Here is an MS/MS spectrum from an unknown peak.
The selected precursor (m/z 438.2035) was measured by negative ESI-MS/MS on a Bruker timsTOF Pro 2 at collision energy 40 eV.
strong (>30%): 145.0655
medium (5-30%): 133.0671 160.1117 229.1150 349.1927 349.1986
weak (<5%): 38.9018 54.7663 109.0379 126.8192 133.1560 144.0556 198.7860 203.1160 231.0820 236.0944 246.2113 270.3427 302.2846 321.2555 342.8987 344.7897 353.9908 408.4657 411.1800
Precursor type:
[M+HCOO]-
What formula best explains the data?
C23H27N3O3
Elucidated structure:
NC(=O)C1(c2ccccc2)CCN(C(=O)NCC2CCOc3ccccc32)CC1
